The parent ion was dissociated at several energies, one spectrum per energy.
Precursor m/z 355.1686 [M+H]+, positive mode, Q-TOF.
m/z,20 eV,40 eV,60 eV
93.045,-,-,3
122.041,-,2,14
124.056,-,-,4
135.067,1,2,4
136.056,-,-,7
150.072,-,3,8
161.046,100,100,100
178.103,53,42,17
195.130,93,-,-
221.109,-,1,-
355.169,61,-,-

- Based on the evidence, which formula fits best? C18H19FN6O
- Any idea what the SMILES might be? O=C(Nc1nc2ccccn2n1)NC1CCCN(c2ccccc2F)C1
- Which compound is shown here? 1-[1-(2-fluorophenyl)piperidin-3-yl]-3-{[1,2,4]triazolo[1,5-a]pyridin-2-yl}urea
